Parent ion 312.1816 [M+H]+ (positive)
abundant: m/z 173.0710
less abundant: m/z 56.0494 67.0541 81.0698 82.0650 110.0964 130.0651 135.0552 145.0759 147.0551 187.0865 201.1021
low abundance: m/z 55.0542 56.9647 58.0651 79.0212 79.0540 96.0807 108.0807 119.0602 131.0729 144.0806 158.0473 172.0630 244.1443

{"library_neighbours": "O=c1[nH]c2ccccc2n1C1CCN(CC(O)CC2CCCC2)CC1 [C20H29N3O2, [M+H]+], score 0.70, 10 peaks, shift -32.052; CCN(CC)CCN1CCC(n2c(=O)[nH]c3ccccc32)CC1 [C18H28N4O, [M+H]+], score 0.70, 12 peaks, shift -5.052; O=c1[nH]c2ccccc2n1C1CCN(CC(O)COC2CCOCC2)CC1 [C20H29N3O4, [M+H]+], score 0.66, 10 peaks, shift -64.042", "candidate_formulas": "C17H29NS2 (+0.6 ppm), C17H21N5O (-0.9 ppm), C9H25N7O3S (+1.2 ppm); 10 CHNOPSFCl formulas within 5 ppm", "formula": "C17H21N5O", "smiles": "O=c1[nH]c2ccccc2n1C1CCN(CCn2cccn2)CC1", "instrument": "Orbitrap ID-X", "collision_energy": "60% (normalized)"}
